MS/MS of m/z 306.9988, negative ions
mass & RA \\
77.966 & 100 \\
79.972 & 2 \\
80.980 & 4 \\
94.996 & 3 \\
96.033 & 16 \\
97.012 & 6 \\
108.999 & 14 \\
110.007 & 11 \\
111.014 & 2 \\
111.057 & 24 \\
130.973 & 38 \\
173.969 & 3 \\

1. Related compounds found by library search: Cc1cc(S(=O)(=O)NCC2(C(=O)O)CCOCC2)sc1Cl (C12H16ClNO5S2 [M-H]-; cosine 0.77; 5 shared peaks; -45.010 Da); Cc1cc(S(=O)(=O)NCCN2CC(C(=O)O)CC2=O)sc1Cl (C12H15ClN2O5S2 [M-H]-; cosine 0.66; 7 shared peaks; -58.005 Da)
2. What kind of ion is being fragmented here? [M-H]-
3. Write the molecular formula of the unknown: C10H13ClN2O3S2
4. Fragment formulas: 130.973 C5H4ClS-; 111.057 C5H7N2O-; 77.966 NO2S-
5. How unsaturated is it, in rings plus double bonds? 5
6. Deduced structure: Cc1cc(S(=O)(=O)NC2CC(=O)N(C)C2)sc1Cl
7. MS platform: Bruker timsTOF Pro 2
8. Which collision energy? 60 eV
9. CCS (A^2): 166.8
